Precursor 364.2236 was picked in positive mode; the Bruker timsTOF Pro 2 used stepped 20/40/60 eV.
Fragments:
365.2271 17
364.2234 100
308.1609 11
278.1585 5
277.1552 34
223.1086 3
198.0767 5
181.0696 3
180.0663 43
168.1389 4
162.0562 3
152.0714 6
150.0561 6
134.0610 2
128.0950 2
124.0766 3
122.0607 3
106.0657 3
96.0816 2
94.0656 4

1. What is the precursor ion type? [M+H]+
2. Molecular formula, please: C19H29N3O4
3. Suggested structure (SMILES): CCC1CN(C(=O)c2coc(C3CCOCC3)n2)CC1N1CCOCC1
4. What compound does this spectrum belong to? 4-{4-ethyl-1-[2-(oxan-4-yl)-1,3-oxazole-4-carbonyl]pyrrolidin-3-yl}morpholine
